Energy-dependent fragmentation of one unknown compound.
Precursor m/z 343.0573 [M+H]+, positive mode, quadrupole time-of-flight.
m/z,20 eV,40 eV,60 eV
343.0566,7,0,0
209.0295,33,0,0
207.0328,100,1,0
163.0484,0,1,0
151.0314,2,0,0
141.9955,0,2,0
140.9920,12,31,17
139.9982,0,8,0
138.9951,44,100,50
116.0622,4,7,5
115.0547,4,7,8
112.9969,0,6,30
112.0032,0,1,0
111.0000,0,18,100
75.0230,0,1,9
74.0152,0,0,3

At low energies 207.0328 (C10H8ClN2O+) dominates the spectrum; 111.0000 (C6H4Cl+) does so at high energies.
Which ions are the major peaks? 207.0328 C10H8ClN2O+, 111.0000 C6H4Cl+. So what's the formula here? C14H10ClF3N4O. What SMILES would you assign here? CC(c1nnc(-c2cccc(Cl)c2)o1)n1ccc(C(F)(F)F)n1. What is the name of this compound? 2-(3-chlorophenyl)-5-{1-[3-(trifluoromethyl)-1H-pyrazol-1-yl]ethyl}-1,3,4-oxadiazole.
